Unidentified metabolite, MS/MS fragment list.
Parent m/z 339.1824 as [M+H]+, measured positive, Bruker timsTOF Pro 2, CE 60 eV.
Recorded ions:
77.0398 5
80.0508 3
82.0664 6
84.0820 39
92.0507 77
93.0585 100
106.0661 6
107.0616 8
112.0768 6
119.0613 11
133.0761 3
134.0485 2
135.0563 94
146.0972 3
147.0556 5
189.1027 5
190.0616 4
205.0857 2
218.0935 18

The [M+H]+ assignment implies a neutral mass of 339.1824 - 1.0073 = 338.1751 Da.
Mass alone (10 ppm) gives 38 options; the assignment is C19H22N4O2, error +2.5 ppm, RDBE 11.
Major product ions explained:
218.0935 C11H12N3O2+, loss of C8H11N
135.0563 C7H7N2O+, loss of C12H16N2O
119.0613 C7H7N2+, loss of C12H16N2O2
107.0616 C6H7N2+, loss of C13H16N2O2
93.0585 C6H7N+, loss of C13H16N3O2
92.0507 C6H6N+, loss of C13H17N3O2
84.0820 C5H10N+, loss of C14H13N3O2; tetrahydropyridinium (piperidine type)
Which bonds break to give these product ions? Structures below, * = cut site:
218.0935 *CC(C(*)=O)N(C)C(=O)NCc1ccncc1
135.0563 *C(=O)NCc1ccncc1
107.0616 *NCc1ccncc1
93.0585 *Cc1ccncc1
Assigned: 3-methyl-3-(2-oxo-1-phenylpiperidin-3-yl)-1-[(pyridin-4-yl)methyl]urea / C19H22N4O2 / c1ccccc1N1CCCC(N(C)C(=O)NCc2ccncc2)C1=O
